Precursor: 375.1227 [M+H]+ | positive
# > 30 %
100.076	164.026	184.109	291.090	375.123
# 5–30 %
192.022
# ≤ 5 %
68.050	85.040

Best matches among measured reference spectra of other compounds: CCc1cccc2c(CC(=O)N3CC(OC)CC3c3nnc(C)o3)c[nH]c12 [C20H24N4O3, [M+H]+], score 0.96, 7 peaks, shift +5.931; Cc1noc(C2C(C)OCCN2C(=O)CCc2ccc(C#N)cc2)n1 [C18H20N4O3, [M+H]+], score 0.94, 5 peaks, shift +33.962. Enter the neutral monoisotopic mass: 374.1146. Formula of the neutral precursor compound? C18H19ClN4O3. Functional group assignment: amide, methoxy, benzene ring, indole, pyrrolidine, aryl chloride. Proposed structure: COC1CC(c2nnc(C)o2)N(C(=O)Cc2c[nH]c3ccc(Cl)cc23)C1. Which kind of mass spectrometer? Bruker timsTOF Pro 2. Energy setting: 20 eV. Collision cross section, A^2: 180.2.
